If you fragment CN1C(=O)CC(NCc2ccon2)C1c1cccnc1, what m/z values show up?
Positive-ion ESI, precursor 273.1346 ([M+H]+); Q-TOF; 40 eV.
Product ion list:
82.029   58.0
91.054   37.4
92.050   66.1
94.066   55.8
109.040   39.4
118.066   100.0
151.050   36.9
175.087   41.6
